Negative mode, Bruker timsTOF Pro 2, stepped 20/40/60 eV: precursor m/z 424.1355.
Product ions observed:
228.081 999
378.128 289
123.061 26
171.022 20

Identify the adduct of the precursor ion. [M+HCOO]-
Empirical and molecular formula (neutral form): C18H22FN3O3S
Identify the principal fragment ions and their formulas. 378.128 C18H21FN3O3S-, 228.081 C9H14N3O2S-
Q: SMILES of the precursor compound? Cc1ccc(F)c(CC(=O)N2CCCS(=O)(=O)CC2c2cnn(C)c2)c1
